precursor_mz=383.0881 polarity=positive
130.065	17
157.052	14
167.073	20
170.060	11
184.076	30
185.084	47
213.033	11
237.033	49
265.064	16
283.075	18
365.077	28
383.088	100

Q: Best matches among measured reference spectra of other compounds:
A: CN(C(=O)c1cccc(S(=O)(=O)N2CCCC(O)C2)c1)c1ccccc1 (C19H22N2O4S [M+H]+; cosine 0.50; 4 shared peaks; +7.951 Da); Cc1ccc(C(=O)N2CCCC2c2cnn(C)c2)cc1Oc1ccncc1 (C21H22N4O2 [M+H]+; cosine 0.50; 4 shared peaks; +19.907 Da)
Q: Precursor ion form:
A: [M+H]+
Q: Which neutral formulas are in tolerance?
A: C14H17F3N2O5S (-0.5 ppm), C14H21Cl2FN4OS (+2.9 ppm), C20H13ClF2N4 (+3.0 ppm), C16H18ClF3O5 (+3.5 ppm); 96 CHNOPSFCl formulas within 5 ppm
Q: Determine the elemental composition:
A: C14H17F3N2O5S
Q: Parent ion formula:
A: C14H18F3N2O5S+
Q: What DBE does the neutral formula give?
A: 6
Q: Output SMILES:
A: NS(=O)(=O)c1ccc(N2CCCC(OCC(F)(F)F)C2)c(C(=O)O)c1
Q: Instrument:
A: Orbitrap ID-X, MSn scans merged into one pseudo-MS2
Q: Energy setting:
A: stepped or merged NCE 15/20/40/60
